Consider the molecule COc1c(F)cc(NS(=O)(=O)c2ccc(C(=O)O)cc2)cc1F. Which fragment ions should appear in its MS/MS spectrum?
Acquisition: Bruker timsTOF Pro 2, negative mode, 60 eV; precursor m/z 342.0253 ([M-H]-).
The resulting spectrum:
peak_mz, rel. int., Annotation
77.0390, 4, C6H5-
93.0345, 87, C6H5O-
94.9937, 3, 
121.0300, 100, C7H5O2-
137.0238, 41, 
